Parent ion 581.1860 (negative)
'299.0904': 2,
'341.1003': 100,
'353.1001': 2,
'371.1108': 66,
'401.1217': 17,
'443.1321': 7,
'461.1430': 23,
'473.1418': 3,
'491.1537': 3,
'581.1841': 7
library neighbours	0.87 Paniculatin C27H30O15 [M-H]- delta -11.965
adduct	[M-H]-
neutral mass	582.1949
candidate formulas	C20H31FN6O13 (-0.1 ppm), C31H38Cl2F2O2S (-0.8 ppm), C27H34O14 (-2.7 ppm), C16H36ClF5N8O3S2 (-4.8 ppm); 357 CHNOPSFCl formulas within 5 ppm
formula	C27H34O14
fragments	461.1430 C23H25O10-; 443.1321 C23H23O9-; 401.1217 C21H21O8-; 371.1108 C20H19O7-; 341.1003 C19H17O6-
rdbe	11
class	Chalcones and dihydrochalcones
smiles	O=C(CCc1ccccc1)c1c(O)c(C2OC(CO)C(O)C(O)C2O)c(O)c(C2OC(CO)C(O)C(O)C2O)c1O
instrument	Orbitrap ID-X
collision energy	NCE 20%
